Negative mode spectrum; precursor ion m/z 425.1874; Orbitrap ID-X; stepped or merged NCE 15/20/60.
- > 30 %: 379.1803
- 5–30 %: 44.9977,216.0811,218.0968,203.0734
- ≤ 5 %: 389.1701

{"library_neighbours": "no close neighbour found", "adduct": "[M+HCOO]-", "neutral_mass": "380.1889", "candidate_formulas": "C26H24N2O (+0.9 ppm), C16H33N2O4PS (-1.8 ppm), C14H28N4O8 (-4.0 ppm), C18H28F4N2S (-4.6 ppm), C13H29ClN8OS (+4.8 ppm); 33 CHNOPSFCl formulas within 5 ppm", "formula": "C26H24N2O", "neutral_losses": "CH2O2 (formic acid from the adduct) to 379.1803", "class": "Organoheterocyclic compounds > Quinolines and derivatives > Phenylquinolines", "smiles": "CCC(NC(=O)c1c(C)c(-c2ccccc2)nc2ccccc12)c1ccccc1"}
